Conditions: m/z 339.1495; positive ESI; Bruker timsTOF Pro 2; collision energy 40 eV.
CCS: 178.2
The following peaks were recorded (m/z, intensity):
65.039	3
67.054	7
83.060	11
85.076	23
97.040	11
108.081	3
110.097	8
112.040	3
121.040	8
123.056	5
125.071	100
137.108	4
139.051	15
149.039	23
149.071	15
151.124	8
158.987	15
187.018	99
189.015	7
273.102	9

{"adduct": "[M+H]+", "formula": "C15H22N4O3S", "smiles": "C1CCOc2c(S(=O)(=O)N3CCN(C45CC(C4)C5)CC3)cnn21", "name": "1-{bicyclo[1.1.1]pentan-1-yl}-4-{5H,6H,7H-pyrazolo[3,2-b][1,3]oxazine-3-sulfonyl}piperazine"}
